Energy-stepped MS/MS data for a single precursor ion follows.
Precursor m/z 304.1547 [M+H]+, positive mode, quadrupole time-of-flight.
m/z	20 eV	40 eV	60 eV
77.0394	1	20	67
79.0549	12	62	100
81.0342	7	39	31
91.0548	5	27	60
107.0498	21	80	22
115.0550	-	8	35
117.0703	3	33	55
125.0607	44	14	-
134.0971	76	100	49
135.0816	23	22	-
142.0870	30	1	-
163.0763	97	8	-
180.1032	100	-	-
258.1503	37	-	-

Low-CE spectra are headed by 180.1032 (C10H14NO2+); high-CE spectra are headed by 79.0549 (C6H7+).
Formula: C17H21NO4
Structure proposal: CCC(NC(=O)C1CC2CCC1O2)(C(=O)O)c1ccccc1
